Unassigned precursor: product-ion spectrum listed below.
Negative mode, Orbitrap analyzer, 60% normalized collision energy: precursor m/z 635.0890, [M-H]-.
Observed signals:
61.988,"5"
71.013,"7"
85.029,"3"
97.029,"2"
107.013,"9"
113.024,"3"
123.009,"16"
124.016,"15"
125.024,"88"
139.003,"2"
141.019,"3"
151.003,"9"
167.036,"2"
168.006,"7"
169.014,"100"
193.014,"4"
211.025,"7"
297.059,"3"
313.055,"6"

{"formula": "C27H24O18", "groups": "ester; phenol; alcohol; glycoside; benzene ring", "smiles": "c1(O)cc(C(=O)OCC2OC(OC(=O)c3cc(O)c(O)c(O)c3)C(OC(=O)c3cc(O)c(O)c(O)c3)C(O)C2O)cc(O)c1O", "name": "1,2,6-Trigalloylglucose"}
